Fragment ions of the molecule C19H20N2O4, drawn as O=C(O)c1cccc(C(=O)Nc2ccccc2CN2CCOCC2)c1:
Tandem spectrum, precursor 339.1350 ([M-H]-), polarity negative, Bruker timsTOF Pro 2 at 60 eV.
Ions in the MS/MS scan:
102.034:26[C7H4N-] 131.037:100[C8H5NO-] 132.045:98[C8H6NO-] 192.081:27[C14H10N-] 194.062:27[C13H8NO-] 196.077:32[C13H10NO-] 217.077:29[C15H9N2-] 221.071:36[C14H9N2O-]
